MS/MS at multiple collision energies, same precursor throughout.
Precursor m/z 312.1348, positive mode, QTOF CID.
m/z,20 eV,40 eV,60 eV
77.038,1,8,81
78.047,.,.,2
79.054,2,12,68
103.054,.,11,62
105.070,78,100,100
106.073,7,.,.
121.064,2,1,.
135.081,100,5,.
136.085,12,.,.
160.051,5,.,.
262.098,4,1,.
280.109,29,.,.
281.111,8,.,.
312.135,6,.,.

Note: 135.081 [C9H11O+] is the top peak at low CE, replaced by 105.070 [C8H9+] once the energy is high.
Q: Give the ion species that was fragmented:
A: [M+H]+
Q: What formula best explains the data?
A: C17H17N3O3
Q: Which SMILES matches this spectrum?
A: COCc1cccc(CNc2ccc3[nH]nc(C(=O)O)c3c2)c1
Q: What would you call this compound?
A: 5-({[3-(methoxymethyl)phenyl]methyl}amino)-1H-indazole-3-carboxylic acid
